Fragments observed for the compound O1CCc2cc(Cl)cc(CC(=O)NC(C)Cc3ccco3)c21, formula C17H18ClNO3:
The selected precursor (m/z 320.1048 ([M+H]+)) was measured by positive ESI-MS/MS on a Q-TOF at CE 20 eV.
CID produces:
30-100%: [109.066 [C7H9O+]	167.027 [C9H8ClO+]	212.048 [C10H11ClNO2+]]
5-30%: [81.071 [C6H9+]	238.064 [C12H13ClNO2+]	320.106 [C17H19ClNO3+]]
0-5%: [126.092 [C7H12NO+]]
Ion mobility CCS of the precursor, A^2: 173.2
